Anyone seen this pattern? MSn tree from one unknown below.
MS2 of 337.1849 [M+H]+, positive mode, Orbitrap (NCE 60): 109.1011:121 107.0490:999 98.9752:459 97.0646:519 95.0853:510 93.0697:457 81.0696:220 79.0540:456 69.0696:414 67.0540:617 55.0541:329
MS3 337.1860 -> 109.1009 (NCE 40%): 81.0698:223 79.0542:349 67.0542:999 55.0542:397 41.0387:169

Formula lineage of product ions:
C15H29O8+ -(C7H16O8)-> C8H13+
Question: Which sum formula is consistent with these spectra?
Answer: C15H28O8
Question: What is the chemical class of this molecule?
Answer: Lipids and lipid-like molecules > Fatty Acyls > Fatty acyl glycosides
Question: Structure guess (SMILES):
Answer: C=CC(CO)C(CCO)CCOC1OC(CO)C(O)C(O)C1O
